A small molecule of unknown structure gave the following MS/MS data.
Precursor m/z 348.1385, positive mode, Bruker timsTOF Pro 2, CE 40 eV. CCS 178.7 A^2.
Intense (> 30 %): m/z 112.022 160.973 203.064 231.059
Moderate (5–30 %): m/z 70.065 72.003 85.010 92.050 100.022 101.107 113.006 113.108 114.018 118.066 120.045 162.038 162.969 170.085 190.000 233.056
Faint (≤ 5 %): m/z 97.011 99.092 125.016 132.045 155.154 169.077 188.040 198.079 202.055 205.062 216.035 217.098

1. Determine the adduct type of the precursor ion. [M+H]+
2. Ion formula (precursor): C17H22N3O3S+
3. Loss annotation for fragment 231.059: C5H11NO2
4. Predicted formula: C17H21N3O3S
5. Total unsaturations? 9
6. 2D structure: N1(C(=O)c2cccc(NCc3nc(C)cs3)c2)CCOC(OC)C1
7. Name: 3-(2-methoxymorpholine-4-carbonyl)-N-[(4-methyl-1,3-thiazol-2-yl)methyl]aniline
